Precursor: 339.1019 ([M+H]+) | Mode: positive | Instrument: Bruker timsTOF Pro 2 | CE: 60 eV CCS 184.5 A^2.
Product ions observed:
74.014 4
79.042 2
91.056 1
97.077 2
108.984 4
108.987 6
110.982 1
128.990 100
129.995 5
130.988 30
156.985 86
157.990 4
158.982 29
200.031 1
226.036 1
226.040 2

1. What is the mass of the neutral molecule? 338.0946
2. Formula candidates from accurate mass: C15H16ClFN4O2 (+0.1 ppm), C15H18F4O2S (-5.1 ppm), C11H12ClFN10 (+8.1 ppm), C21H13F3O (+8.2 ppm); 94 CHNOPSFCl formulas within 10 ppm
3. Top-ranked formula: C15H16ClFN4O2
4. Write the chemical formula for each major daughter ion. 156.985 C7H3ClFO+; 128.990 C6H3ClF+; 108.984 C6H2Cl+
5. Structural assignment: Cc1nc(CN2CCN(C(=O)c3ccc(Cl)c(F)c3)CC2)no1
